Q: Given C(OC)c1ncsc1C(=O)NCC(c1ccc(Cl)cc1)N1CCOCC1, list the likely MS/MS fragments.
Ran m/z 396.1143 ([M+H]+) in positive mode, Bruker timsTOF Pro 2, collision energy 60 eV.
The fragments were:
{70.995, 4}, {88.076, 4}, {89.039, 8}, {98.006, 9}, {99.000, 3}, {123.985, 9}, {125.016, 100}, {126.001, 45}, {137.017, 9}, {138.002, 12}, {156.012, 7}, {164.026, 4}, {165.012, 13}, {199.045, 3}
Collision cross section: 192.1
